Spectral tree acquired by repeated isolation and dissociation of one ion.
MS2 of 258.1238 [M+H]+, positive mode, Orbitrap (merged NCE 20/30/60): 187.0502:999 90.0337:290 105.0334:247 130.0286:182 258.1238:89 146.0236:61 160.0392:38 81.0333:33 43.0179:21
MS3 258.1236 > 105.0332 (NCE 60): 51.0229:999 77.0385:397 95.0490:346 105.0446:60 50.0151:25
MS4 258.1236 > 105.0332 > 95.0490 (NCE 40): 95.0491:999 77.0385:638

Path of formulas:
C14H16N3O2+ -(C7H11N3O)-> C7H5O+
FORMULA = C14H15N3O2
SMILES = c1cccc(-c2nnc(C)o2)c1C(=O)N1CCCC1
